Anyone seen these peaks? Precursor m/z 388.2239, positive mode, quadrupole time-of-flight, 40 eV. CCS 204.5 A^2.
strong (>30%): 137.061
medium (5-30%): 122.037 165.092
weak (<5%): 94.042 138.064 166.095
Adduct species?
[M+H]+
Candidate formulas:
C16H32F3N3O2S (-0.3 ppm), C24H28F3N (-2.0 ppm), C21H29N3O4 (+2.1 ppm), C19H34FN3S2 (-3.1 ppm), C14H34FN5O2S2 (+7.3 ppm); 55 CHNOPSFCl formulas within 10 ppm
State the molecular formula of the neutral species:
C21H29N3O4
Fragment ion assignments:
165.092 C10H13O2+; 137.061 C8H9O2+
What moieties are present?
methoxy; tertiary amine; benzene ring; piperidine
SMILES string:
CCOc1ccc(CN2CCC(OC)(c3nc(C4CC4)no3)CC2)cc1OC
Can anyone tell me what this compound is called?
4-(3-cyclopropyl-1,2,4-oxadiazol-5-yl)-1-[(4-ethoxy-3-methoxyphenyl)methyl]-4-methoxypiperidine
